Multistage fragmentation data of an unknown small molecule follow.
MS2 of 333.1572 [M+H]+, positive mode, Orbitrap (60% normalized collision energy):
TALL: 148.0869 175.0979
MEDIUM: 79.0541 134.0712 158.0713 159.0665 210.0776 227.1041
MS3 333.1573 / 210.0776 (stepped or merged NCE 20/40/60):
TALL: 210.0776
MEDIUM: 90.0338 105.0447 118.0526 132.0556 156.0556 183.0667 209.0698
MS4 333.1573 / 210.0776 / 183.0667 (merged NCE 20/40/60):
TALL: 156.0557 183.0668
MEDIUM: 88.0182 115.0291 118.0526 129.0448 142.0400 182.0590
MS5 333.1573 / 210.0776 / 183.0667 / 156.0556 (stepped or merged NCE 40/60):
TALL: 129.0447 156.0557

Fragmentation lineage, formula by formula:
C17H17N8+, minus C6H9N3 gives C11H8N5+, minus CHN gives C10H7N4+, minus CHN gives C9H6N3+
FORMULA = C17H16N8
CLASS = Benzimidazoles
SMILES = c1cc(Nc2cc(C3CC3)[nH]n2)nc(Nc2ccc3nc[nH]c3c2)n1
